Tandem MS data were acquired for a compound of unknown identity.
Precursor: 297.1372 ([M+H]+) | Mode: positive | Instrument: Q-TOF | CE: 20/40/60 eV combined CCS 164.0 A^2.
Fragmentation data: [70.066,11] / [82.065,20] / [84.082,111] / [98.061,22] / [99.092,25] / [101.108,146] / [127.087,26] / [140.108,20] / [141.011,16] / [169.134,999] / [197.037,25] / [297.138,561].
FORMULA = C15H21ClN2O2
SMILES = c1ccc(OCCCC(=O)N2CCC(CN)C2)c(Cl)c1
